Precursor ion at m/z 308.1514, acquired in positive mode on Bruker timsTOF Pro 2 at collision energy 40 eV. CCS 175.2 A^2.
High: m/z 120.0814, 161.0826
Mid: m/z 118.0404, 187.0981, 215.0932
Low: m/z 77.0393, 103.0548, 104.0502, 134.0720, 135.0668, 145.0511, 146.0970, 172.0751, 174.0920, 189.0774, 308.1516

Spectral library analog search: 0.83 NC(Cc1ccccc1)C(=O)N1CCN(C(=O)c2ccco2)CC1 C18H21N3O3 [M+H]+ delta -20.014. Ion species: [M+H]+. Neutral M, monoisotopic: 307.1433. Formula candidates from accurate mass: C14H26FNOS2 (+0.5 ppm), C9H19ClFN9 (+1.7 ppm), C17H17N5O (+2.6 ppm), C16H21NO5 (+7.0 ppm); 24 CHNOPSFCl formulas within 10 ppm. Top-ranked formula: C17H17N5O. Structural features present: lactam; benzene ring; pyrimidine. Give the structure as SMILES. CC1CC(Nc2ncnc3[nH]ccc23)C(=O)N1c1ccccc1.
